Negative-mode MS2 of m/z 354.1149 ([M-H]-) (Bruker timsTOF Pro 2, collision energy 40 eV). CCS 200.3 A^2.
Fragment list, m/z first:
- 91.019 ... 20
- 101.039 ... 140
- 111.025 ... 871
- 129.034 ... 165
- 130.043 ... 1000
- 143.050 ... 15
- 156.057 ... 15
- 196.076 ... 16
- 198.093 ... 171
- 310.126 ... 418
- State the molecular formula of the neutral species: C20H18FNO4
- Any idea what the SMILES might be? O=C(O)c1cc2cc(CN3CCC(Oc4cccc(F)c4)C3)ccc2o1
